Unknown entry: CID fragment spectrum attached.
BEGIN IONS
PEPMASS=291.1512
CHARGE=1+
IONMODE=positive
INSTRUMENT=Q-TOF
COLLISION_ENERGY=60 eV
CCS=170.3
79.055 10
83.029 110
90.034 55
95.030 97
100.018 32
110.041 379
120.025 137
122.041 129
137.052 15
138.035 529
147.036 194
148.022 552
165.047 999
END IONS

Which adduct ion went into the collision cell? [M+H]+. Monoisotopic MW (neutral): 290.1431. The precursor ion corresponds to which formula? C16H20FN2O2+. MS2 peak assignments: 165.047 C8H6FN2O+; 148.022 C8H3FNO+; 147.036 C8H4FN2+. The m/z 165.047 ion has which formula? C8H6FN2O+. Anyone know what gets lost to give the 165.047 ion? C8H14O. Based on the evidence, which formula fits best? C16H19FN2O2. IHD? 8. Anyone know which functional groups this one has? alcohol; benzene ring; pyrimidine; aryl fluoride. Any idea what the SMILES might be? O=c1c2ccc(F)cc2ncn1CC(O)CC1CCCC1.
